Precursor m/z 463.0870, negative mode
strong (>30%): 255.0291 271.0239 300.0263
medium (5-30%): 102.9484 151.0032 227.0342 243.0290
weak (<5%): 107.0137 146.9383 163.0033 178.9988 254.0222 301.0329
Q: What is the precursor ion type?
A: [M-H]-
Q: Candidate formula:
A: C21H20O12
Q: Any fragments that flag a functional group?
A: 151.0032 = flavonoid A-ring RDA ion (1,3A-)
Q: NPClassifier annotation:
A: Shikimates and Phenylpropanoids > Flavonoids
Q: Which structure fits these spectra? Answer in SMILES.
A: O=c1c(OC2OC(CO)C(O)C(O)C2O)c(-c2ccc(O)c(O)c2)oc2cc(O)cc(O)c12
Q: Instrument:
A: Orbitrap ID-X
Q: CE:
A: 60% (normalized)
